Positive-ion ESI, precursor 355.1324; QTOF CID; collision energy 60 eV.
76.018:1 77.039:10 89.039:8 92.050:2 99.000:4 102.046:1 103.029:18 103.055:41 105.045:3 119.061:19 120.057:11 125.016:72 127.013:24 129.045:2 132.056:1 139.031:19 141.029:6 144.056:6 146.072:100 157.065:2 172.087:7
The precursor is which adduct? [M+H]+
Write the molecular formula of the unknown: C19H19ClN4O
What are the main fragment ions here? 146.072 C8H8N3+; 139.031 C8H8Cl+; 125.016 C7H6Cl+; 119.061 C7H7N2+; 103.055 C8H7+
Anyone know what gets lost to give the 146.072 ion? C11H12ClNO
Give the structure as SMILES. N#Cc1ccnc(N2CCN(C(=O)CCc3ccc(Cl)cc3)CC2)c1
